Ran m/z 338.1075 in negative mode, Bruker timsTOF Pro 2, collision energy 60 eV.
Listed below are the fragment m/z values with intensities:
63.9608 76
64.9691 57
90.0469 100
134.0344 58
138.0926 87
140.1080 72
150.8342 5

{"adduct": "[M-H]-", "formula": "C16H21NO5S", "groups": "carboxylic acid; sulfonamide; benzene ring; morpholine", "smiles": "O=C(O)c1cccc(CS(=O)(=O)N2CCOC3CCCCC32)c1"}
